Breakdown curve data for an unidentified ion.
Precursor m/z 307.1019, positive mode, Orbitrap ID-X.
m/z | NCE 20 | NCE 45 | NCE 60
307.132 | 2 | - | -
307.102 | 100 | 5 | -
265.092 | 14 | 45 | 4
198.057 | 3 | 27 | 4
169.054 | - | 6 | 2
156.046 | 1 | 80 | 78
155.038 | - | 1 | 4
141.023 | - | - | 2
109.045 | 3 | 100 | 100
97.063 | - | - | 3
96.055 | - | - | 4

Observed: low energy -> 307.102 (C14H16FN4OS+) base peak; high energy -> 109.045 (C7H6F+) base peak.
Adduct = [M+H]+
Fragments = 265.092 C12H14FN4S+, 198.057 C7H10N4OS+, 156.046 C5H8N4S+, 109.045 C7H6F+
Formula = C14H15FN4OS
Smiles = CC(=O)N1CCCn2c(SCc3ccc(F)cc3)nnc21
